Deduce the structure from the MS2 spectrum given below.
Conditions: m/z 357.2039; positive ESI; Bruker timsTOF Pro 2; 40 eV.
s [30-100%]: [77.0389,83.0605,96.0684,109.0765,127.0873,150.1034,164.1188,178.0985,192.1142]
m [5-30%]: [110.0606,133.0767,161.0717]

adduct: [M+H]+
neutral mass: 356.1961
precursor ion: C18H25N6O2+
fragments: 192.1142 C10H14N3O+, 178.0985 C9H12N3O+, 164.1188 C9H14N3+, 150.1034 C8H12N3+, 127.0873 C6H11N2O+, 109.0765 C6H9N2+, 96.0684 C5H8N2+, 83.0605 C4H7N2+
formula: C18H24N6O2
rdbe: 10
groups: amide, lactam, imidazole, alkyne
smiles: C#CCCC1(CCC(=O)NC2CCC(=O)N(C)C2c2nccn2C)N=N1
